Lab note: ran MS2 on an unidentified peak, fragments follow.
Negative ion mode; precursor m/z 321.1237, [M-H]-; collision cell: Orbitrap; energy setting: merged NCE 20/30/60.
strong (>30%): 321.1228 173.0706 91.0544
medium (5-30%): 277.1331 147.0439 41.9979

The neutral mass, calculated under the [M-H]- assumption, is 321.1237 + 1.0073 = 322.1310 Da.
Exam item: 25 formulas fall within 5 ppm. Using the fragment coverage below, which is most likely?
C13H19N6O2P +0.8 ppm, 100%
C9H16F2N8O3 -1.1 ppm, 100%
C19H18N2O3 -2.4 ppm, 100%
Equal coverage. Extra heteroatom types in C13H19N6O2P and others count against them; C19H18N2O3 stands (-2.4 ppm, RDBE 12).
Peak-by-peak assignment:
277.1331 C18H17N2O-, loss of carbon dioxide (CO2)
173.0706 C10H9N2O-, loss of C9H8O2
147.0439 C9H7O2-, loss of C10H10N2O
91.0544 C7H7-, loss of C12H10N2O3
41.9979 CNO-, loss of C18H17NO2; cyanate
Possible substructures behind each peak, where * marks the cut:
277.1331 *C(Cc1ccccc1)NC(=O)c1ccc2c(ccn2C)c1
173.0706 *NC(=O)c1ccc2c(ccn2C)c1
147.0439 *C(Cc1ccccc1)C(=O)O
91.0544 *Cc1ccccc1
Compound: EiM08-36796. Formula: C19H18N2O3. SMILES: Cn1ccc2cc(C(=O)NC(Cc3ccccc3)C(=O)O)ccc21.
